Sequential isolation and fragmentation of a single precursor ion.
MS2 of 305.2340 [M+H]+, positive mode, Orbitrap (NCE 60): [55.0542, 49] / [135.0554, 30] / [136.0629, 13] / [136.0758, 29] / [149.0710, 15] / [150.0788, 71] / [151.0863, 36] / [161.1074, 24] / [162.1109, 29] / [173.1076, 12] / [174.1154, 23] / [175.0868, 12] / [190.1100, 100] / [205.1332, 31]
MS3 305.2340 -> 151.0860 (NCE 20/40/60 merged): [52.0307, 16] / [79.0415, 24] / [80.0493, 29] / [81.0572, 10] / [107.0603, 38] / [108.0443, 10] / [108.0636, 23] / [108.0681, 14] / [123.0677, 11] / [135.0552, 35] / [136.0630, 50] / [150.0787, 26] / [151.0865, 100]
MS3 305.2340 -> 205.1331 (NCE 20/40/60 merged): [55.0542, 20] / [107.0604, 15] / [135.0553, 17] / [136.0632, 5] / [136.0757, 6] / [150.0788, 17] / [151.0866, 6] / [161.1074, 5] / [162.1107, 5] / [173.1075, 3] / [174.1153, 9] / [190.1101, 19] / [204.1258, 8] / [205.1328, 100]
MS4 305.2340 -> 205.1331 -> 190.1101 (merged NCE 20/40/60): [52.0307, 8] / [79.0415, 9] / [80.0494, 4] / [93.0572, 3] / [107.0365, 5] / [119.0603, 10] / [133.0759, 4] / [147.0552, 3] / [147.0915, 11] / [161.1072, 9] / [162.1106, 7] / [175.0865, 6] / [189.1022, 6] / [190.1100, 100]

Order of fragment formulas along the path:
C17H29N4O+ -(C9H18N2)-> C8H11N2O+
C17H29N4O+ -(C5H12N2)-> C12H17N2O+ -(CH3)-> C11H14N2O+
Question: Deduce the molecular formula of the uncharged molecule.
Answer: C17H28N4O
Question: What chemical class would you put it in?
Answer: Phenylpiperidines
Question: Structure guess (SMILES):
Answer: C1CC(N2CCN(C)CC2)CCN1c1ccc(N)c(OC)c1
